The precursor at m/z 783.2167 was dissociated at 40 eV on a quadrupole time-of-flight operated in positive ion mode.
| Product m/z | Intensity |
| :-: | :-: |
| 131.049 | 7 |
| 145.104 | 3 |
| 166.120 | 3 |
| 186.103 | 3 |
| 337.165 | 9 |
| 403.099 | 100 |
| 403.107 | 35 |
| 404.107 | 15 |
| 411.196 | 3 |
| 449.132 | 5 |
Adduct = [2M+Na]+
Formula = C19H16N4O5
Smiles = c1cc(-n2ccc(C(=O)N(C)Cc3ccc4c(c3)OCO4)n2)ccc1[N+](=O)[O-]
